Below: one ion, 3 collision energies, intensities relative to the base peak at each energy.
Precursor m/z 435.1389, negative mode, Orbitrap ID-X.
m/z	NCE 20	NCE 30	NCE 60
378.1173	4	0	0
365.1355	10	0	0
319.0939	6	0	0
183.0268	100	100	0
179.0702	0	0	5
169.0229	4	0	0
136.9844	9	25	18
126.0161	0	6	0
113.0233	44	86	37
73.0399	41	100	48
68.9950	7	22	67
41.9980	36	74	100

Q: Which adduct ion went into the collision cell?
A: [M-H]-
Q: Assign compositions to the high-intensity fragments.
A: 41.9980 CNO-
Q: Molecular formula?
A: C18H23F3N2O7
Q: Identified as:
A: ethyl 6-hydroxy-1-methyl-2-oxo-6-(trifluoromethyl)-4-(3,4,5-trimethoxyphenyl)hexahydro-5-pyrimidinecarboxylate
Q: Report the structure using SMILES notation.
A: CCOC(=O)C1C(c2cc(OC)c(OC)c(OC)c2)NC(=O)N(C)C1(O)C(F)(F)F
